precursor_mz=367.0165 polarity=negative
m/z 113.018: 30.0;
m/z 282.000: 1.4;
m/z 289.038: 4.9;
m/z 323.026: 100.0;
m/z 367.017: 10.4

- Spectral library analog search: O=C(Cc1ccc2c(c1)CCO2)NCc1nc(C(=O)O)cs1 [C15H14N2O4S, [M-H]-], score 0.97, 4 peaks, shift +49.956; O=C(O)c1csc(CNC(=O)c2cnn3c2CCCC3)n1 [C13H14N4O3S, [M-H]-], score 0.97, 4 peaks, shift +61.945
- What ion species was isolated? [M-H]-
- Neutral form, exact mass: 368.0234
- Candidate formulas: C15H13ClN2O5S (+1.1 ppm), C12H14ClFN2O6S (-2.0 ppm), C11H7Cl2FN10 (+5.8 ppm), C11H23Cl2O3PS2 (+9.4 ppm); 185 CHNOPSFCl formulas within 10 ppm
- Which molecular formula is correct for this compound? C15H13ClN2O5S
- Give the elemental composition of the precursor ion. C15H12ClN2O5S-
- Report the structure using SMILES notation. O1CCOc2c(Cl)cc(CC(=O)NCc3nc(C(=O)O)cs3)cc21
- What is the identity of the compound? 2-{[2-(8-chloro-2,3-dihydro-1,4-benzodioxin-6-yl)acetamido]methyl}-1,3-thiazole-4-carboxylic acid
- MS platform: Bruker timsTOF Pro 2
- CE: 20 eV
- Collision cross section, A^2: 179.6
